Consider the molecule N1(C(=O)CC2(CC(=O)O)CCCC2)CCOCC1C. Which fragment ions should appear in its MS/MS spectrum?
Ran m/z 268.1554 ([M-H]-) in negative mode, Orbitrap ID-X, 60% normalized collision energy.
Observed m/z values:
MZ 41.0028 INT 26
MZ 57.0341 INT 9
MZ 59.0133 INT 100
MZ 100.0763 INT 4
MZ 121.0651 INT 2
MZ 123.0810 INT 36
MZ 141.0915 INT 26
